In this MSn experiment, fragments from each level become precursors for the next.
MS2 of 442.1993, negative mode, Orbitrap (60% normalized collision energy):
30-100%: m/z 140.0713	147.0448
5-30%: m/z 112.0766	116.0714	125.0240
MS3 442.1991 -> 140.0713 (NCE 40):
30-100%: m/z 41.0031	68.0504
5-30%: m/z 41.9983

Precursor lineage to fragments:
C22H33ClNO6- -(C15H23ClO4)-> C7H10NO2-
ADDUCT	[M+Cl]-
FORMULA	C22H33NO6
CLASS	Organoheterocyclic compounds > Naphthofurans
NP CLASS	Terpenoids > Sesquiterpenoids > Drimane sesquiterpenoids
SMILES	CC1(C)CCC(OC(=O)C(NC(C)=O)C(C)C)C2(C)C1CC=C1C(=O)OCC12O
NAME	Berkedrimane B
REPORTED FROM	Penicillium solitum
